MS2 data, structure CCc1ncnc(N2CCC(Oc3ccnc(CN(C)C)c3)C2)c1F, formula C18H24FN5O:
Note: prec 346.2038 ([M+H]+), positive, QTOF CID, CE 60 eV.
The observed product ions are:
TALL [over 30%]: 96.0450, 125.0518, 179.0861, 194.1094
MEDIUM [5 to 30%]: 71.0300, 98.0408, 137.0514, 142.0782, 151.0553, 152.0720, 153.1033, 154.0787, 164.0627, 165.0833, 166.0788, 174.1037, 177.0708, 177.0837, 178.0782, 192.0941
CCS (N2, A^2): 185.4
